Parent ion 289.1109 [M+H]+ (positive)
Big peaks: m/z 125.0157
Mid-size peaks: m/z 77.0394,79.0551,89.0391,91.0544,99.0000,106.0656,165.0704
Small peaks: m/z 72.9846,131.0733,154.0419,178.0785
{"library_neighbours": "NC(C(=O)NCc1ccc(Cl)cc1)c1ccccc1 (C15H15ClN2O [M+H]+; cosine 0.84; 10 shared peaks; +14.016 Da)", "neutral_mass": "288.1029", "candidate_formulas": "C16H17ClN2O (+2.4 ppm), C8H15F3N4O4 (-3.2 ppm), C6H15ClF2N8O (+3.8 ppm), C6H18ClFN8S (-4.0 ppm), C9H20O10 (-7.0 ppm); 38 CHNOPSFCl formulas within 10 ppm", "formula": "C16H17ClN2O", "fragments": "131.0733 C9H9N+, 125.0157 C7H6Cl+, 106.0656 C7H8N+, 91.0544 C7H7+, 89.0391 C7H5+, 79.0551 C6H7+, 77.0394 C6H5+", "name": "2-amino-N-[(2-chlorophenyl)methyl]-N-methyl-2-phenylacetamide", "smiles": "CN(Cc1ccccc1Cl)C(=O)C(N)c1ccccc1", "instrument": "Bruker timsTOF Pro 2", "collision_energy": "60 eV", "ccs": "165.7"}
